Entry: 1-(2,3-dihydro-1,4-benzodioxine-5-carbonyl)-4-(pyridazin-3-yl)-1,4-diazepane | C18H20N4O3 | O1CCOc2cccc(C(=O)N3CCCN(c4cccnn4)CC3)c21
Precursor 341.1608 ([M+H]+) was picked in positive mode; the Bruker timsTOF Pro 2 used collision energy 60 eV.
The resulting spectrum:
+ up to 5%: 93.034 / 119.013
++ 5 to 30%: 77.040 / 79.055 / 107.050 / 121.029 / 135.045 / 137.024
+++ over 30%: 107.014 / 163.040
